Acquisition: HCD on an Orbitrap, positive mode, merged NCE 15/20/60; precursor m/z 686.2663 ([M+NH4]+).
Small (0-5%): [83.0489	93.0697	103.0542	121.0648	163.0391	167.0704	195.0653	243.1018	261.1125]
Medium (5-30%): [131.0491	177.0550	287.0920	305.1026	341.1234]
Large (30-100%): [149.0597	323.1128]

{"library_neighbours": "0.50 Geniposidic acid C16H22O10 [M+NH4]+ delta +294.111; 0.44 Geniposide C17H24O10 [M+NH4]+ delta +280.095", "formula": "C31H40O16", "fragments": "341.1234 C16H21O8+; 323.1128 C16H19O7+; 287.0920 C16H15O5+; 177.0550 C10H9O3+; 149.0597 C9H9O2+", "diagnostic_ions": "163.0391 = caffeoyl acylium", "smiles": "COc1ccc(C=CC(=O)OC2C(C)OC(OC3C=C(CO)C4C(OC5OC(CO)C(O)C(O)C5O)OC=CC34)C(O)C2O)cc1O", "name": "Scropheanoside I"}
